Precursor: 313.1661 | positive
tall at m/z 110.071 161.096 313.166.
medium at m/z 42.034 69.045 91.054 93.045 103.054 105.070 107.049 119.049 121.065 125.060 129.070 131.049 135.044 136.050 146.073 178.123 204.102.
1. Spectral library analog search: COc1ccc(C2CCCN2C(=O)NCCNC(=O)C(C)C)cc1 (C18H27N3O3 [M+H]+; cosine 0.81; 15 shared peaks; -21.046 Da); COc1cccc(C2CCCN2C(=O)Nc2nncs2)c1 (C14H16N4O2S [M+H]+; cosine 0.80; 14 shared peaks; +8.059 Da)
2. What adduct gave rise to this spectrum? [M+H]+
3. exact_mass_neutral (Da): 312.1586
4. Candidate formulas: C17H20N4O2 (+0.6 ppm), C13H25FO7 (+1.3 ppm), C12H20F4N4O (+4.8 ppm); 16 CHNOPSFCl formulas within 5 ppm
5. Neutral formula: C17H20N4O2
6. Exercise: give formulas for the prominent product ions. 204.102 C12H14NO2+; 178.123 C11H16NO+; 161.096 C11H13O+; 146.073 C10H10O+; 110.071 C5H8N3+; 91.054 C7H7+; 69.045 C3H5N2+; 42.034 C2H4N+
7. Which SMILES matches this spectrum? COc1ccc(C2CCCN2C(=O)Nc2ccnc(C)n2)cc1
8. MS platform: Orbitrap ID-X, MSn scans merged into one pseudo-MS2
9. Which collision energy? stepped or merged NCE 15/20/30/40/60
